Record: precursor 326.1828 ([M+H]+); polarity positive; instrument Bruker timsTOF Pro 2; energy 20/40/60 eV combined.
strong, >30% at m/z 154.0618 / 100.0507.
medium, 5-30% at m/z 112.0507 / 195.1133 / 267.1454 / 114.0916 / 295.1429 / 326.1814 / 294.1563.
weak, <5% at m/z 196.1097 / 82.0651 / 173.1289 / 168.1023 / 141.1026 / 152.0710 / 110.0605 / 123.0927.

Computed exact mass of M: 325.1750
Which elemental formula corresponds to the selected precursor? C14H24N5O4+
Fragment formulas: 295.1429 C13H19N4O4+; 294.1563 C13H20N5O3+; 267.1454 C12H19N4O3+; 195.1133 C10H15N2O2+; 154.0618 C6H8N3O2+; 114.0916 C6H12NO+; 112.0507 C4H6N3O+; 100.0507 C3H6N3O+
Peak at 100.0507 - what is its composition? C3H6N3O+
Neutral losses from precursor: CH5N (methylamine) to 295.1429; CH4O (methanol) to 294.1563
Formula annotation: C14H23N5O4
From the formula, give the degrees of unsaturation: 6
Which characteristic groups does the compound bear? amide, methoxy, pyrrolidine
Inferred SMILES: CNC(=O)C1(COC)CCCN1C(=O)CCn1ncn(C)c1=O
